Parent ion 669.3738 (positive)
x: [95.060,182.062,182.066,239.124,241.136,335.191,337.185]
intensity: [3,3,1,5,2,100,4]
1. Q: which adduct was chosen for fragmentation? [2M+H]+
2. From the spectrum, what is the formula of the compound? C17H26N4OS
3. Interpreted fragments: 335.191 C17H27N4OS+; 95.060 C5H7N2+
4. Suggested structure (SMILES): Cc1nc(C(C)(C)C)sc1C(=O)N(Cc1cnn(C)c1)C(C)C
5. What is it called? 2-tert-butyl-4-methyl-N-[(1-methyl-1H-pyrazol-4-yl)methyl]-N-(propan-2-yl)-1,3-thiazole-5-carboxamide
6. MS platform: Bruker timsTOF Pro 2
7. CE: stepped 20/40/60 eV
8. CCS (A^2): 261.8
